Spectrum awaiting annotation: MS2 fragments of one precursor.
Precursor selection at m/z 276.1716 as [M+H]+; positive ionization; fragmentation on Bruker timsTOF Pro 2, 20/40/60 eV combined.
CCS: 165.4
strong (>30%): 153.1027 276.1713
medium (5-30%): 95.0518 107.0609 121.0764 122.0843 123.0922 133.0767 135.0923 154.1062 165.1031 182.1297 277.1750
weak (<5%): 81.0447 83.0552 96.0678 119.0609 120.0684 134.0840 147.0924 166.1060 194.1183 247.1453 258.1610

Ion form [M+H]+; neutral M computed as 276.1716 - 1.0073 = 275.1643.
The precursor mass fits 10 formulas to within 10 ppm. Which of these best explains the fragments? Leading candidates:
C12H22FN3O3 -0.7 ppm, 50%
C8H21N9S +0.9 ppm, 34%
C15H21N3O2 +3.4 ppm, 84%
C12H25N3O2S -8.8 ppm, 56%
C8H18FN9O +9.0 ppm, 79%
C15H21N3O2 was retained as the molecular formula: +3.4 ppm, RDBE 7, best fragment agreement.
Peak-by-peak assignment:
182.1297 C9H16N3O+, loss of C6H6O
165.1031 C9H13N2O+, loss of C6H9NO
153.1027 C8H13N2O+, loss of C7H9NO
135.0923 C8H11N2+, loss of C7H11NO2
123.0922 C7H11N2+, loss of C8H11NO2
122.0843 C7H10N2+, loss of C8H12NO2
107.0609 C6H7N2+, loss of C9H15NO2
Candidate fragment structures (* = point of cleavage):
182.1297 *NCC1CCOC1c1nccn1C
165.1031 *CC1CCOC1c1nccn1C
153.1027 *C1CCOC1c1nccn1C
Match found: C15H21N3O2 / Cn1ccnc1C1OCCC1CNC(=O)C=C1CCC1
